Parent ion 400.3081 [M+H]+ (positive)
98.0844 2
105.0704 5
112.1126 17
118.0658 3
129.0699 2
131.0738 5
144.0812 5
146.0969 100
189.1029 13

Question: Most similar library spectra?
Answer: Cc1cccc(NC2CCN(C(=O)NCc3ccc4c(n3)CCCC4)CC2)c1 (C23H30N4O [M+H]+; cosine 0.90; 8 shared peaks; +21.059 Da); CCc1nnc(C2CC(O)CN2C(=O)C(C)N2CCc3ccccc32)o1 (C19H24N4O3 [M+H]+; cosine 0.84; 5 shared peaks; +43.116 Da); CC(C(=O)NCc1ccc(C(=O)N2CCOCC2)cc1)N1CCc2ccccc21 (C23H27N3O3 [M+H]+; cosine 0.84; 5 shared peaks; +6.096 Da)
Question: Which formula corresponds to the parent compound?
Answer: C23H37N5O
Question: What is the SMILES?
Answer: CN1CCN(CC2(C)CCN(C(=O)NCc3ccc4c(n3)CCCC4)CC2)CC1
Question: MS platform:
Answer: Bruker timsTOF Pro 2
Question: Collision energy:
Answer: 60 eV
Question: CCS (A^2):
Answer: 206.1
